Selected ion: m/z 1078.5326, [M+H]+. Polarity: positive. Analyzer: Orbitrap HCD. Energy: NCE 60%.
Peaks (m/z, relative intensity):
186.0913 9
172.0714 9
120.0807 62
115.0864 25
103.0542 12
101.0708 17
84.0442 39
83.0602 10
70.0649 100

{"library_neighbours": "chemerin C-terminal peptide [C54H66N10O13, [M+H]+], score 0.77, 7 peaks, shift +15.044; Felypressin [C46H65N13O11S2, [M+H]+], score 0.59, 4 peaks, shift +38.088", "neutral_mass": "1077.5243", "formula": "C50H71N13O14", "smiles": "CCC(C)C(NC(=O)C(Cc1ccccc1)NC(=O)C(CCC(N)=O)NC(=O)CNC(=O)C(CC(N)=O)NC(=O)C(CCC(N)=O)NC(=O)C1CCCN1C(=O)C(CCC(N)=O)NC(=O)C(N)Cc1ccccc1)C(=O)O", "name": "Nucleoprotein (396-404)"}
